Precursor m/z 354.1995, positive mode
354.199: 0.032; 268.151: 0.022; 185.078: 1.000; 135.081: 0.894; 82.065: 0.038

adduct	[M+H]+
formula	C18H25F2N3O2
fragments	185.078 C10H11F2O+, 135.081 C9H11O+, 82.065 C5H8N+
smiles	Cc1cc(CN2CCC(N3CCNC3=O)CC2)cc(C)c1OC(F)F
instrument	Bruker timsTOF Pro 2
collision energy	40 eV
ccs	182.2
